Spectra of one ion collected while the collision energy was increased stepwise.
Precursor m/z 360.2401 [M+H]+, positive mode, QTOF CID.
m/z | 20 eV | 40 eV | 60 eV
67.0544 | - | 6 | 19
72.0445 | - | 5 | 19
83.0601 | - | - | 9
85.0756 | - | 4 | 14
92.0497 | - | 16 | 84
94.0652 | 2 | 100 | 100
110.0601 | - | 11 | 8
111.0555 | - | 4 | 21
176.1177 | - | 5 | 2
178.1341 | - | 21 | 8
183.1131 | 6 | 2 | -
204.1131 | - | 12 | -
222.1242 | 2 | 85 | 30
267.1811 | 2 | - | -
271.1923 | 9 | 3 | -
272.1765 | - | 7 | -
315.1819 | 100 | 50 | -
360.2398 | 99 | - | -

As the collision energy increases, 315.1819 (C17H23N4O2+) gives way to 94.0652 (C6H8N+) as the dominant ion.
Formula:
C19H29N5O2
Annotated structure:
CN(C)C(=O)N1CCC(C(=O)N2CCN(Cc3cccnc3)CC2)CC1
